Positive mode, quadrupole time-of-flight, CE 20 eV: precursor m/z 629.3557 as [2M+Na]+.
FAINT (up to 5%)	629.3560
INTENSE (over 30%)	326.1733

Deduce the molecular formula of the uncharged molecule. C18H25NO3. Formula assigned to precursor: C36H50N2NaO6+. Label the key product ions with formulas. 326.1733 C18H25NNaO3+.
